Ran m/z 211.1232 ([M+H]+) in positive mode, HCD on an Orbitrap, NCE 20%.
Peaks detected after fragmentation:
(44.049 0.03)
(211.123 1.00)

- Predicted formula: C14H14N2
- Identify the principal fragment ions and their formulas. 44.049 C2H6N+
- Anyone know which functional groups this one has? benzene ring
- Can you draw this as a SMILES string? c1ccc2c(CC3=NCCN3)cccc2c1
- What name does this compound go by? naphazoline
